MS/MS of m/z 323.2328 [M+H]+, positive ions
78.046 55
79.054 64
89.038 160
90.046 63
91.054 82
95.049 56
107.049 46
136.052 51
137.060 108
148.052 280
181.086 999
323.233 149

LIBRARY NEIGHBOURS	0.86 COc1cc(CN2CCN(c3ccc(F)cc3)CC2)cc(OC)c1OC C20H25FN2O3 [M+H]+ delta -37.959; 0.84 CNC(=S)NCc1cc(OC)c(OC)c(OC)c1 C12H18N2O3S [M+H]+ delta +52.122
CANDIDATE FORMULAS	C16H32F2N2S (+0.3 ppm), C18H30N2O3 (-0.4 ppm), C13H31ClN6O (+2.3 ppm), C15H31FN2O4 (-3.9 ppm), C11H27FN8O2 (+4.4 ppm); 7 CHNOPSFCl formulas within 5 ppm
FORMULA	C18H30N2O3
PRECURSOR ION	C18H31N2O3+
FRAGMENTS	181.086 C10H13O3+; 148.052 C9H8O2+; 137.060 C8H9O2+; 91.054 C7H7+; 89.038 C7H5+
SMILES	CCC(C)N1CCN(Cc2cc(OC)c(OC)c(OC)c2)CC1
INSTRUMENT	Orbitrap ID-X, MSn scans merged into one pseudo-MS2
COLLISION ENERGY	NCE 15/20/30/40/60 merged
